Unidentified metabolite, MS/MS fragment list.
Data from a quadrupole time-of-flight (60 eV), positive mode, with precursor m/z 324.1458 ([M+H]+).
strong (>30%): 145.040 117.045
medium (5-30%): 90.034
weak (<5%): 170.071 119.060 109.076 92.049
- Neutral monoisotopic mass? 323.1382
- Ion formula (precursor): C17H18N5O2+
- Product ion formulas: 145.040 C8H5N2O+, 117.045 C7H5N2+, 109.076 C6H9N2+, 92.049 C6H6N+, 90.034 C6H4N+
- m/z 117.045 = C7H5N2+
- What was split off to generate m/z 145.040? C9H13N3O
- What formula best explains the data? C17H17N5O2
- Determine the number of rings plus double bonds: 12
- List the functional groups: amide; benzene ring; pyridine; imidazole
- Assigned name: 2-[1-(1H-1,3-benzodiazol-5-yl)-N-methylformamido]-N-(5-methylpyridin-2-yl)acetamide
- 2D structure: Cc1ccc(NC(=O)CN(C)C(=O)c2ccc3[nH]cnc3c2)nc1
